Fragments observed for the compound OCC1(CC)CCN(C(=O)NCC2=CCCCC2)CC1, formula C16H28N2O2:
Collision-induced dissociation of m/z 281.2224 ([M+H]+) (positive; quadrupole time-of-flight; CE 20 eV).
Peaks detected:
M/Z  RelativeIntensity  assignment
109.102  29  C8H13+
112.113  47  C7H14N+
126.128  124  C8H16N+
144.139  519  C8H18NO+
170.118  596  C9H16NO2+
187.144  33  C9H19N2O2+
281.223  999  C16H29N2O2+
CCS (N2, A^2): 172.4
